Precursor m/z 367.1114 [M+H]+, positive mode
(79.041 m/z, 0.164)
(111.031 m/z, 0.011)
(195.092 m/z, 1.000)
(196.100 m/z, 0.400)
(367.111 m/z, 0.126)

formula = C20H18N2O3S
smiles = COc1ccc(S(=O)(=O)Nc2ccccc2C=Cc2ccncc2)cc1
instrument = Orbitrap ID-X
collision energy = stepped or merged NCE 20/30/60
